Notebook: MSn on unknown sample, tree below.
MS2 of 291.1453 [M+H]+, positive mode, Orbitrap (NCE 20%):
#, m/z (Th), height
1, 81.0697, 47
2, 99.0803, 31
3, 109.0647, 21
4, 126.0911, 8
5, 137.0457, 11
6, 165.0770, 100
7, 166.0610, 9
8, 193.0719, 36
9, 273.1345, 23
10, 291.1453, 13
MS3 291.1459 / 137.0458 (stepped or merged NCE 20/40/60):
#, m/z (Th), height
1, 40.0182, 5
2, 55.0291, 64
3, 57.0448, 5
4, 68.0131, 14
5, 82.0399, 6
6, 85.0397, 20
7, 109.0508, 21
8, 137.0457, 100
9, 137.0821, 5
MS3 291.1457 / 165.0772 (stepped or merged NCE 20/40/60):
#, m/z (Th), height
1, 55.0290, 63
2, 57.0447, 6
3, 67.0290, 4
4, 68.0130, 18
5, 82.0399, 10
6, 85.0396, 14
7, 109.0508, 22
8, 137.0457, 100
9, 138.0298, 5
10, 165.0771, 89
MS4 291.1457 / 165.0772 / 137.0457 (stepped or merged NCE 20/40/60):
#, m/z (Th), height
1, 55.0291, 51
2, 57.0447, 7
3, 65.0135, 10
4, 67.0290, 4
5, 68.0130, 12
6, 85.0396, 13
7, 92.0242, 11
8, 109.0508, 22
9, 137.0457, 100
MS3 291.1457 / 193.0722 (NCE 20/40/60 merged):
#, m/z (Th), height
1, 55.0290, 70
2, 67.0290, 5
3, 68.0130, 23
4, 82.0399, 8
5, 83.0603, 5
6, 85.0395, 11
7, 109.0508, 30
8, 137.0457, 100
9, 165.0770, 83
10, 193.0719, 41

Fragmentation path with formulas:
C14H19N4O3+, minus C9H14O2 gives C5H5N4O+
C14H19N4O3+, minus C7H10O2 gives C7H9N4O+, minus C2H4 gives C5H5N4O+
C14H19N4O3+, minus C6H10O gives C8H9N4O2+
{"formula": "C14H18N4O3", "smiles": "C1CCCC(O)(c2nc(-c3cnc(OCC)cn3)no2)C1"}
